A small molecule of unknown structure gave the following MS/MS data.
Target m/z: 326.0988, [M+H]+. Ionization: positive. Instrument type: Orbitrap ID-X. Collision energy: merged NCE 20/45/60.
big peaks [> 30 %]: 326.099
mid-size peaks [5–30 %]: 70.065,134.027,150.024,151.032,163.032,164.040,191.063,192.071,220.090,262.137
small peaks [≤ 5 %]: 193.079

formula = C14H19N3O2S2
name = 1-PROPYL-5-[5-(PYRROLIDINE-1-SULFONYL)THIOPHEN-3-YL]-1H-PYRAZOLE
smiles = CCCn1nccc1-c1csc(S(=O)(=O)N2CCCC2)c1
